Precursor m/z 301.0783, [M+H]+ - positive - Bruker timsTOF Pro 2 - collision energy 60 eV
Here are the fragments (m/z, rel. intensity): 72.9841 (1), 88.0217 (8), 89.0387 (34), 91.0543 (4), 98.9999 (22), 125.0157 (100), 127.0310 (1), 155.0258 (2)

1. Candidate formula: C13H17ClN2O2S
2. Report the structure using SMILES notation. COc1ccc(Cl)cc1CN(C)C(=O)C1CSCN1
